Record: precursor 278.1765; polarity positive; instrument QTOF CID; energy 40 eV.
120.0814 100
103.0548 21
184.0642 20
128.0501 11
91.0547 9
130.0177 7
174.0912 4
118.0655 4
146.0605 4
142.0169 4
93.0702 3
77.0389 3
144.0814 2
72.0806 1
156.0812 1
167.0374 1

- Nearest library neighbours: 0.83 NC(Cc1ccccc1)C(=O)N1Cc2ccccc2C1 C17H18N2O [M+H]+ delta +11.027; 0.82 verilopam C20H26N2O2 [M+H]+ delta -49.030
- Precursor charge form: [M+H]+
- Monoisotopic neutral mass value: 277.1678
- Determine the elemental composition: C16H23NO3
- Any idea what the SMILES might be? COCCC(=O)N1CC(c2ccccc2)OCC1(C)C
